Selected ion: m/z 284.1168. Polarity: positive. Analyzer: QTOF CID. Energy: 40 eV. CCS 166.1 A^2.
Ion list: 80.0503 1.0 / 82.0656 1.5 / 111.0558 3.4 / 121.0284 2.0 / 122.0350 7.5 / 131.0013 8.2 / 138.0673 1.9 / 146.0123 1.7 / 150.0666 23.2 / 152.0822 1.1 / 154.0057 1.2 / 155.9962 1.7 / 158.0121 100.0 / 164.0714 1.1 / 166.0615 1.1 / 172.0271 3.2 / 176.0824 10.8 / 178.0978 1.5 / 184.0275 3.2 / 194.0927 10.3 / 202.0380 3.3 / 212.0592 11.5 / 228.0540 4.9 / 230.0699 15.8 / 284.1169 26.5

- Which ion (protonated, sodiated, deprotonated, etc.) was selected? [M+H]+
- Give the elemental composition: C13H18ClN3O2
- RDBE: 6
- Connectivity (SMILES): O=c1[nH]ncc(N2CCC(OCC3CC3)CC2)c1Cl
